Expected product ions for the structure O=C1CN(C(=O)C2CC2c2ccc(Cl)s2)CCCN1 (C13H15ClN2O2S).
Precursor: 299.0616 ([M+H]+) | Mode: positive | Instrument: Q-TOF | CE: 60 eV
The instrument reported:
# LARGE (30-100%)
121.0111 [C7H5S+], 122.0189 [C7H6S+], 150.0138
# MEDIUM (5-30%)
77.0392, 78.0471, 156.9876 [C7H6ClS+]
# SMALL (0-5%)
96.0035 [C5H4S+], 113.0159, 130.9720 [C5H4ClS+]
CCS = 167.7
